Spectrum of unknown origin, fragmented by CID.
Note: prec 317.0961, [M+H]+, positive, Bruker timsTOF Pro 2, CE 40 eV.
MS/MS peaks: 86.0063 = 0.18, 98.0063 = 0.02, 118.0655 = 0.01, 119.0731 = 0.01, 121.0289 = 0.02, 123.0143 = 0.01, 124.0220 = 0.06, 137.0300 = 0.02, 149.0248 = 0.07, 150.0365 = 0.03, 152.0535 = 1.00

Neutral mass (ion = [M+H]+): 317.0961 - 1.0073 = 316.0888 Da.
Elemental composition C16H16N2O3S (+2.1 ppm, RDBE 10), picked from 64 formulas within 10 ppm.
MS2 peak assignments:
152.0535 C8H10NS+, loss of C8H7NO3
150.0365 C8H8NS+, loss of C8H9NO3
149.0248 C8H5O3+, loss of C8H12N2S
124.0220 C6H6NS+, loss of C10H11NO3
86.0063 C3H4NS+, loss of C13H13NO3
Solution: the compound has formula C16H16N2O3S and SMILES O=C(O)c1cccc(C(=O)NC2(c3nccs3)CCCC2)c1.
